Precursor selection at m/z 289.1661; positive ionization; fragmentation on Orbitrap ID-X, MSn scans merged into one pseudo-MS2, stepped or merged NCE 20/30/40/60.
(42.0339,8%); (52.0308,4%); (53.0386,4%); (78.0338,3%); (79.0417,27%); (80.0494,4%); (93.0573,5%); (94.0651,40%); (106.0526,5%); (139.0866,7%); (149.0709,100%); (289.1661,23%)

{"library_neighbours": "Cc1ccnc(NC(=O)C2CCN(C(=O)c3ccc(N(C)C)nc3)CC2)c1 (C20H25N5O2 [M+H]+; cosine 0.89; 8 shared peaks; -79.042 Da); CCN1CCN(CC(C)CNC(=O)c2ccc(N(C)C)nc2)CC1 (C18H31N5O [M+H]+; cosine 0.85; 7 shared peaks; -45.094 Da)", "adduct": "[M+H]+", "formula": "C15H20N4O2", "fragments": "149.0709 C8H9N2O+, 94.0651 C6H8N+, 79.0417 C5H5N+", "smiles": "CN(C)c1ccc(C(=O)N2CCN(C3CC3)C(=O)C2)cn1"}
